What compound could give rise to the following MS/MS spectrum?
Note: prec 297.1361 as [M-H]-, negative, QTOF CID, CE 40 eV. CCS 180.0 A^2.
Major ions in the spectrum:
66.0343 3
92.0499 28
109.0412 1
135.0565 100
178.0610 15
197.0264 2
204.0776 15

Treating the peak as [M-H]- leaves a neutral of 297.1361 + 1.0073 = 298.1434 Da.
Mass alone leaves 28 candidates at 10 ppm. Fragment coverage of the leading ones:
C9H18N10S -1.0 ppm, 99%
C16H18N4O2 +1.3 ppm, 99%
C13H22N4O2S -10.0 ppm, 100%
Product-ion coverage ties C16H18N4O2 with C13H22N4O2S; formula assigned as C16H18N4O2 (+1.3 ppm, RDBE 10).
So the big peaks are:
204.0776 C10H10N3O2-, loss of C6H7N
178.0610 C8H8N3O2-, loss of C8H9N
135.0565 C7H7N2O-, loss of C9H10N2O
92.0499 C6H6N-, loss of C10H11N3O2
66.0343 C4H4N-, loss of C12H13N3O2
Top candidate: 2-cyclopropyl-6-oxo-N-[1-(pyridin-4-yl)propan-2-yl]-1,6-dihydropyrimidine-4-carboxamide, C16H18N4O2, SMILES c1cc(CC(C)NC(=O)c2cc(=O)[nH]c(C3CC3)n2)ccn1
